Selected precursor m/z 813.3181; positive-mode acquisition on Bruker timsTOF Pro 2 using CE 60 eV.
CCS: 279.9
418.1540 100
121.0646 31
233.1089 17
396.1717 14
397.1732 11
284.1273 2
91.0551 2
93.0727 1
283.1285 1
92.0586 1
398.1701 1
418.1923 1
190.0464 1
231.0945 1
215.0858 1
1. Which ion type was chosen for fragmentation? [2M+Na]+
2. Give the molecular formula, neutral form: C22H22FN3O3
3. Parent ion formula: C44H44F2N6NaO6+
4. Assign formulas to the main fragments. 418.1540 C22H22FN3NaO3+; 233.1089 C13H14FN2O+; 121.0646 C8H9O+
5. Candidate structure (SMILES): COc1ccccc1CNC(=O)C1CCOC1c1cnn(-c2ccccc2F)c1
